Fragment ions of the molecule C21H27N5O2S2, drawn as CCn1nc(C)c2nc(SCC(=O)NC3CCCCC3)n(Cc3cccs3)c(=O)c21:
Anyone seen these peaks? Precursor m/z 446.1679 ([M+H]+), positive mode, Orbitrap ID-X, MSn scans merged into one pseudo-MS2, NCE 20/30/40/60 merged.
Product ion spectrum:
major (30-100%): m/z 53.039 [C4H5+], 97.010 [C5H5S+]
moderate (5-30%): m/z 44.979 [CHS+], 347.063 [C15H15N4O2S2+]
minor (0-5%): m/z 68.979, 446.168 [C21H28N5O2S2+]
